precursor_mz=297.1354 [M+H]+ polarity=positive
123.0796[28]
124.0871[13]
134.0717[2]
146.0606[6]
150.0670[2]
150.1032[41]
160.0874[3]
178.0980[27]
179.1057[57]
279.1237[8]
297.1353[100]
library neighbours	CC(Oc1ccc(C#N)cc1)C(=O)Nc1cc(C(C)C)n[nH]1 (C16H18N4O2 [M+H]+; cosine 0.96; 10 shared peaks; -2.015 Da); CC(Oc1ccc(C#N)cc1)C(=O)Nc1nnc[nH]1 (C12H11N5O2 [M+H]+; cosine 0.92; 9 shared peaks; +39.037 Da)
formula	C16H16N4O2
fragments	178.0980 C9H12N3O+, 150.1032 C8H12N3+, 123.0796 C8H11O+
name	2-(4-cyanophenoxy)-N-(3-cyclopropyl-1H-pyrazol-5-yl)propanamide
smiles	CC(Oc1ccc(C#N)cc1)C(=O)Nc1cc(C2CC2)n[nH]1
instrument	Bruker timsTOF Pro 2
collision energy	20 eV
ccs	181.9
